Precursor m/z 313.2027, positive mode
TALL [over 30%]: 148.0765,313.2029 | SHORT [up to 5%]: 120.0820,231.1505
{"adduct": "[M+H]+", "formula": "C18H24N4O", "precursor_ion": "C18H25N4O+", "fragments": "148.0765 C9H10NO+", "smiles": "Cc1nccn1C1CCCN(C(=O)CCCc2ccccn2)C1", "instrument": "Bruker timsTOF Pro 2", "collision_energy": "20 eV", "ccs": "165.3"}
